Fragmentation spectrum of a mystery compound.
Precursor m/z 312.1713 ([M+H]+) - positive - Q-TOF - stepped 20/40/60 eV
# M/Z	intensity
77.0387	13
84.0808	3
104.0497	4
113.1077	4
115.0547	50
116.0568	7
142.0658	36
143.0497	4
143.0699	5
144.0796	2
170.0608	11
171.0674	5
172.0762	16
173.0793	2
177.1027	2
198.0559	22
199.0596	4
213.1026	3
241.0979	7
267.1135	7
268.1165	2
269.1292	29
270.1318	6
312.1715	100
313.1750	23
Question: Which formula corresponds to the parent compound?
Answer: C18H21N3O2
Question: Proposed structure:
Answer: CCN1CCN(C(=O)c2ccnc(Oc3ccccc3)c2)CC1
